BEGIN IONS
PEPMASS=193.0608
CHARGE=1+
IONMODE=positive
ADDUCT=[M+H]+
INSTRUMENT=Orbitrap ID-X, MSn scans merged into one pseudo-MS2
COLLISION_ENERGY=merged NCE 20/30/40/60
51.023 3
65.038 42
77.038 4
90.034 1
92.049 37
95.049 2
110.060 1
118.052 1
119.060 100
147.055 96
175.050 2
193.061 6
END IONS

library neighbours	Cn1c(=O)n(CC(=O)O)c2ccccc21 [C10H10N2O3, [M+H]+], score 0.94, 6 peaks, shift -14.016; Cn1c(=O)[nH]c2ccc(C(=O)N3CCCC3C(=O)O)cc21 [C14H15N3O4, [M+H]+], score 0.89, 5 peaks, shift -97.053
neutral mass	192.0535
formula	C9H8N2O3
precursor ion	C9H9N2O3+
fragments	147.055 C8H7N2O+; 119.060 C7H7N2+; 77.038 C6H5+
diagnostic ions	77.038 = phenyl
rdbe	7
smiles	O=C(O)Cn1c(=O)[nH]c2ccccc21
